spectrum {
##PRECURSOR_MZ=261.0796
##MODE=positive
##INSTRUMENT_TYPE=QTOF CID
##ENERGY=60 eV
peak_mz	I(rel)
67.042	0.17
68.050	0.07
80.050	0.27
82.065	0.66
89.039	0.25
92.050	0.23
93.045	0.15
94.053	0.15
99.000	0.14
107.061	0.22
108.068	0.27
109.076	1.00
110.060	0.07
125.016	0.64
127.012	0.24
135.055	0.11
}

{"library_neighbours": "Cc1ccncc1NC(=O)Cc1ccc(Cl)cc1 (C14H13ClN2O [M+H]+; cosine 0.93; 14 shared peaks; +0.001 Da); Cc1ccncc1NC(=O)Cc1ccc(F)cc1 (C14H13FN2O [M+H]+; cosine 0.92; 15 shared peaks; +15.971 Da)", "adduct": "[M+H]+", "neutral_mass": "260.0716", "formula": "C14H13ClN2O", "rdbe": "9", "smiles": "c1cc(Cl)ccc1CC(=O)Nc1cccnc1C"}
